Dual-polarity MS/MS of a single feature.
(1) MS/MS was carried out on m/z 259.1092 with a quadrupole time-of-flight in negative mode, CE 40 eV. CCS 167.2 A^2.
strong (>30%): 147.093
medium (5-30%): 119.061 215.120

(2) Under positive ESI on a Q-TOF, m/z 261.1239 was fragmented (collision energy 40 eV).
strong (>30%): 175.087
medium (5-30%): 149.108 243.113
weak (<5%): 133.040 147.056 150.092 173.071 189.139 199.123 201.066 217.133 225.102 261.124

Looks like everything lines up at 260.1165 from 259.1092 as [M-H]-, 260.1166 from 261.1239 as [M+H]+ neutral.
Q: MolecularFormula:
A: C14H16N2O3
Q: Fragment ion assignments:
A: from the [M-H]- precursor, 215.120 C13H15N2O-, 147.093 C9H11N2-, 119.061 C7H7N2-
Q: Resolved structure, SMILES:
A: O=C(O)C1(C(=O)Nc2cnc3c(c2)CCCC3)CC1
Q: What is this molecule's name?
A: 1-[(5,6,7,8-tetrahydroquinolin-3-yl)carbamoyl]cyclopropane-1-carboxylic acid
